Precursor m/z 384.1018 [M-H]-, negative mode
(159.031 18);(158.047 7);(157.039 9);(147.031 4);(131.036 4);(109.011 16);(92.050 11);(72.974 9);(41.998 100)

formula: C19H19N3O4S
diagnostic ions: 41.998 = cyanate
smiles: c1ccc(OC)cc1N1CC(=O)N(NC(=O)CSc2ccccc2)CC1=O
instrument: Orbitrap ID-X
collision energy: NCE 60
